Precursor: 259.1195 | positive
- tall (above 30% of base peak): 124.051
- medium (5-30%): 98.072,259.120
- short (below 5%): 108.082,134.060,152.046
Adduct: [M+H]+
Formula: C13H14N4O2
Precursor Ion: C13H15N4O2+
Smiles: Cc1cccc(NC(=O)C(=O)Nc2ccn(C)n2)c1
Instrument: Bruker timsTOF Pro 2
Collision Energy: 20 eV
Ccs: 165.4
